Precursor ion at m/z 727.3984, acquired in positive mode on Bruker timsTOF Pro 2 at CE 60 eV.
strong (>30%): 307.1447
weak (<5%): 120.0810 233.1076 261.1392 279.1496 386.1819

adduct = [2M+H]+
formula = C22H25N3O2
precursor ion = C44H51N6O4+
fragments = 307.1447 C19H19N2O2+, 261.1392 C18H17N2+
smiles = Cc1ccc(N2CCC(Nc3cc(C(=O)NC4CC4)ccc3C)C2=O)cc1
name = N-cyclopropyl-4-methyl-3-{[1-(4-methylphenyl)-2-oxopyrrolidin-3-yl]amino}benzamide
